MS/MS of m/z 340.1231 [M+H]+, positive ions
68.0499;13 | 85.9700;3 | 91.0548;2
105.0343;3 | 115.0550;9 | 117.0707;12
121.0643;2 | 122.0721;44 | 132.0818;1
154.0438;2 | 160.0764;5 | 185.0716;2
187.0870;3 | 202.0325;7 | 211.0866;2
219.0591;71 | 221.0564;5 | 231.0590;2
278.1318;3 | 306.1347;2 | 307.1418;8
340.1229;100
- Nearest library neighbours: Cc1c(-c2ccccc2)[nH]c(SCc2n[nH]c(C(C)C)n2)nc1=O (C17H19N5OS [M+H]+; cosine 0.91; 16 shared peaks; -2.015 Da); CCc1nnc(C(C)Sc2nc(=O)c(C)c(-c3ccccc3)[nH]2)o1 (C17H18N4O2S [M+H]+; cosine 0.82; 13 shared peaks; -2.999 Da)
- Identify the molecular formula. C17H17N5OS
- Exercise: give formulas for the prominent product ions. 219.0591 C11H11N2OS+; 202.0325 C11H8NOS+; 122.0721 C6H8N3+
- What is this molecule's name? 2-{[(3-cyclopropyl-1H-1,2,4-triazol-5-yl)methyl]sulfanyl}-5-methyl-6-phenyl-1,4-dihydropyrimidin-4-one
- Elucidated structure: Cc1c(-c2ccccc2)[nH]c(SCc2nc(C3CC3)n[nH]2)nc1=O
- MS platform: Bruker timsTOF Pro 2
- Energy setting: 20/40/60 eV combined
- CCS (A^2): 175.8
